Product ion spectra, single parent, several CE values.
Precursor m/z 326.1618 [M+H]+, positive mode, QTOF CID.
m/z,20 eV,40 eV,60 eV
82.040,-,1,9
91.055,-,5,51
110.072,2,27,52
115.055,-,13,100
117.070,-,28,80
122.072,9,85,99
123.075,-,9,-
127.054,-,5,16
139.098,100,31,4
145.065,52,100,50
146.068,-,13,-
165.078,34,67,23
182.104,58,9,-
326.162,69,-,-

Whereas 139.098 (C6H11N4+) is the most intense fragment under gentle conditions, 115.055 (C9H7+) prevails under harsh ones.
Fragments	182.104 C7H12N5O+, 165.078 C7H9N4O+, 145.065 C10H9O+, 139.098 C6H11N4+, 127.054 C10H7+, 122.072 C6H8N3+, 117.070 C9H9+, 115.055 C9H7+
Formula	C17H19N5O2
Name	1-[1-(1-benzofuran-2-yl)ethyl]-3-({5H,6H,7H-pyrrolo[2,1-c][1,2,4]triazol-3-yl}methyl)urea
Smiles	CC(NC(=O)NCc1nnc2n1CCC2)c1cc2ccccc2o1
